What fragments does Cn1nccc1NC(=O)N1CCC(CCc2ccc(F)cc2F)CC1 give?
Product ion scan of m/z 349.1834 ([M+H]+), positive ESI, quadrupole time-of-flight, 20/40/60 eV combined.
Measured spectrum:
96.056 6
124.051 100
127.036 14
226.141 46
349.184 22
CCS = 192.8
